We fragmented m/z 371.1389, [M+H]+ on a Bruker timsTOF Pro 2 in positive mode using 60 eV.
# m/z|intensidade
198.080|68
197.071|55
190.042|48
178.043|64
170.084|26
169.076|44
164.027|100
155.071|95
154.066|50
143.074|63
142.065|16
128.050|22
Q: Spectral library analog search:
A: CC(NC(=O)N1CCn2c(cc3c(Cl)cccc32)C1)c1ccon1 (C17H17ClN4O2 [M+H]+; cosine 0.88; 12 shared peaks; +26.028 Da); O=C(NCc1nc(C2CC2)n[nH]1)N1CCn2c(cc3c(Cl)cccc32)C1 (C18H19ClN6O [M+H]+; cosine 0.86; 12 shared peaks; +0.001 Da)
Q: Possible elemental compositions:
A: C18H19ClN6O (+2.0 ppm), C10H23ClF4N6S (-3.6 ppm), C16H29ClFO2PS (+4.8 ppm), C16H23N2O6P (+6.1 ppm), C12H18N8O6 (-8.9 ppm); 107 CHNOPSFCl formulas within 10 ppm
Q: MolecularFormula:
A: C18H19ClN6O
Q: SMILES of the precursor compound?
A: C=CCn1cc(CNC(=O)N2CCn3c(cc4c(Cl)cccc43)C2)nn1
Q: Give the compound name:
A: 9-chloro-N-{[1-(prop-2-en-1-yl)-1H-1,2,3-triazol-4-yl]methyl}-1H,2H,3H,4H-pyrazino[1,2-a]indole-2-carboxamide
